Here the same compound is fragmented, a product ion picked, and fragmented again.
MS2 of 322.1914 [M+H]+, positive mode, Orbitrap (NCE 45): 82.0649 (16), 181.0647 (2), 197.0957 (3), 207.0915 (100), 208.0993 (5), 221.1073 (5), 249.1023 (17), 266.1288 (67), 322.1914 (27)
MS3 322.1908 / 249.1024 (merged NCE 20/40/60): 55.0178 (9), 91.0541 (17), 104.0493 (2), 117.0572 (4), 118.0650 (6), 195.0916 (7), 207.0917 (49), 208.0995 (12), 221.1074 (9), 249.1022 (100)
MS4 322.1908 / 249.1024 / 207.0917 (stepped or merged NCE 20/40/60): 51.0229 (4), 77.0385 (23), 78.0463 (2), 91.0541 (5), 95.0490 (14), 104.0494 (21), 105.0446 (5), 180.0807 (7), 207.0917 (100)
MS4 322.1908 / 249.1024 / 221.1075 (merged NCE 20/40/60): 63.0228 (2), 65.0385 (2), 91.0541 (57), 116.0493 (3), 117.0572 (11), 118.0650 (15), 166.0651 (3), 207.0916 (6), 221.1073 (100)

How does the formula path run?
C20H24N3O+, minus C4H11N gives C16H13N2O+, minus C2H2O gives C14H11N2+
C20H24N3O+, minus C4H11N gives C16H13N2O+, minus CO gives C15H13N2+
Best-fit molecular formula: C20H23N3O
SMILES: CC(C)(C)NC(=O)CCc1ccc2nc(-c3ccccc3)[nH]c2c1
